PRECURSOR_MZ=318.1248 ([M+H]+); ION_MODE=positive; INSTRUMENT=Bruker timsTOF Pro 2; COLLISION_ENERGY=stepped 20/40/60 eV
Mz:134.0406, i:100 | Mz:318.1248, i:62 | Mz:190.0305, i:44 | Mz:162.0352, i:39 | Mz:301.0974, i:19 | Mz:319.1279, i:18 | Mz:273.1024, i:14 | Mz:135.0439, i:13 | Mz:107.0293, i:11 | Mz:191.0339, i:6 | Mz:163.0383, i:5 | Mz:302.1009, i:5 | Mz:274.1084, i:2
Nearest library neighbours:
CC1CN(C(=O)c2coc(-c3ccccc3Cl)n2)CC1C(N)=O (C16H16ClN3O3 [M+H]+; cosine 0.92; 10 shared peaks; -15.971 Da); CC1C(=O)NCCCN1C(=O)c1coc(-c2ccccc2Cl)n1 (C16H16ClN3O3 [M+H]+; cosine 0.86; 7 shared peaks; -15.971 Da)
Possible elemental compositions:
C16H16FN3O3 (-0.1 ppm), C8H20FN5O5S (+1.9 ppm), C12H20F4NO2P (+2.3 ppm), C13H26Cl2FNS (+8.9 ppm); 51 CHNOPSFCl formulas within 10 ppm
Top-ranked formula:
C16H16FN3O3
For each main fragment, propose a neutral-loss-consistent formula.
301.0974 C16H14FN2O3+; 273.1024 C15H14FN2O2+; 190.0305 C10H5FNO2+; 162.0352 C9H5FNO+; 134.0406 C8H5FN+
Structure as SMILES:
NC(=O)C1CN(C(=O)c2cc(=O)[nH]c3cc(F)ccc23)CC1C
